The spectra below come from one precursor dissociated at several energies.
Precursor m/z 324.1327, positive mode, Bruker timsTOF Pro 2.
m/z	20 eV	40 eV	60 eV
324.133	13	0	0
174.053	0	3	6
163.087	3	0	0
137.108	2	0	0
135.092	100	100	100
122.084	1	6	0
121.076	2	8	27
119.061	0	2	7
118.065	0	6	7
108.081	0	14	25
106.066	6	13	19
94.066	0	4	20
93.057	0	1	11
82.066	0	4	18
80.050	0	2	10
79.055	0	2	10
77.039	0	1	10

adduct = [M+H]+
fragments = 121.076 C7H9N2+, 108.081 C7H10N+, 106.066 C7H8N+, 94.066 C6H8N+, 93.057 C6H7N+, 82.066 C5H8N+
formula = C16H16F3N3O
smiles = C1CN(CC(=O)Nc2ccc(C(F)(F)F)cc2)Cc2cccn21
